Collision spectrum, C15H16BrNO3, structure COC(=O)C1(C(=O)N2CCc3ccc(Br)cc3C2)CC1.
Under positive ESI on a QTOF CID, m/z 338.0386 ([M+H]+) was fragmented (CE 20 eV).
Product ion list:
Big peaks (over 30%): m/z 338.039 [C15H17BrNO3+] 306.013 [C14H13BrNO2+] 127.040 [C6H7O3+]
Mid-size peaks (5 to 30%): m/z 97.029 [C5H5O2+] 95.013 [C5H3O2+]
Small peaks (up to 5%): m/z 237.987 [C10H9BrNO+]
CCS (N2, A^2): 168.1
